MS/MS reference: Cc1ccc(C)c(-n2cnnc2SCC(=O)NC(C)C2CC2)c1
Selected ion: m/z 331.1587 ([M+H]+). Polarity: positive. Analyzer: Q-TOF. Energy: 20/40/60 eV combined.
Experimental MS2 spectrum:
105.070	4
130.066	9
131.072	5
142.066	5
164.054	18
172.087	5
174.103	4
191.065	5
218.075	23
246.070	100
248.068	6
263.097	39
331.159	48
Collision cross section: 184.0
